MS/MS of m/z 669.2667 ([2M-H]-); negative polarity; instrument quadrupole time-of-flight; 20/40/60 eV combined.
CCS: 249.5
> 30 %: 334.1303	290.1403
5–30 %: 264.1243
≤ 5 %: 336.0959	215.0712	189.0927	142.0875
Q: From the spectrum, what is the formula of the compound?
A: C17H21NO6
Q: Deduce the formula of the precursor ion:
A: C34H41N2O12-
Q: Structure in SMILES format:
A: COCCN1C(=O)CCC(C(=O)O)C1c1cccc2c1OCCO2
